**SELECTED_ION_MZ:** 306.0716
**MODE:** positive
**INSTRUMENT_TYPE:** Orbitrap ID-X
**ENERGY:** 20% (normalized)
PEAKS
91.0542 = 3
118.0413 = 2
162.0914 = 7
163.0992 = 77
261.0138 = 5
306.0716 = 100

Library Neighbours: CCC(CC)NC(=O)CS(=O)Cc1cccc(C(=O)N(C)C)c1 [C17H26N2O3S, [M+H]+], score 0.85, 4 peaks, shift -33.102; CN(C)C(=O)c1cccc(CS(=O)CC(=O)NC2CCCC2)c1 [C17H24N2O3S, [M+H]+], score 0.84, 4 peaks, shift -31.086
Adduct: [M+H]+
Candidate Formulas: C16H16ClNOS (+0.7 ppm), C9H7F4N7O (-1.6 ppm), C7H20N3O4PS2 (+3.4 ppm), C14H15N3OS2 (-4.4 ppm), C11H16ClF4NS (+5.0 ppm); 28 CHNOPSFCl formulas within 5 ppm
Formula: C16H16ClNOS
Fragments: 261.0138 C14H10ClOS+, 163.0992 C10H13NO+, 162.0914 C10H12NO+, 91.0542 C7H7+
Diagnostic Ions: 91.0542 = benzyl/tropylium
Rdbe: 9
Smiles: CCNC(=O)c1ccc(CSc2ccc(Cl)cc2)cc1
Name: 4-{[(4-chlorophenyl)sulfanyl]methyl}-N-ethylbenzamide
